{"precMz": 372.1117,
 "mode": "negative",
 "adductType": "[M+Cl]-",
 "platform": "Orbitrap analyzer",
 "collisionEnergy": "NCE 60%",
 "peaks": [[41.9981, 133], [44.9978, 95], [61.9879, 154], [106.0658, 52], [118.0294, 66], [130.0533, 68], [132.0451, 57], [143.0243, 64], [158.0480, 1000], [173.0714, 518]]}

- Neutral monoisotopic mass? 337.1426
- Any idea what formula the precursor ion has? C19H19ClN3O3-
- What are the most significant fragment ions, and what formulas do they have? 173.0714 C10H9N2O-, 132.0451 C8H6NO-, 130.0533 C8H6N2-, 118.0294 C7H4NO-, 106.0658 C7H8N-, 41.9981 CNO-
- What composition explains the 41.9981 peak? CNO-
- What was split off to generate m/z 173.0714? C9H10ClNO2
- Informative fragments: 41.9981 = cyanate
- Neutral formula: C19H19N3O3
- Index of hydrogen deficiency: 12
- What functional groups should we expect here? amide; alcohol; methoxy; benzene ring; pyrazole
- Molecular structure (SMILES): COc1cccc(-c2cc(C(=O)Nc3cc(CO)ccc3C)[nH]n2)c1
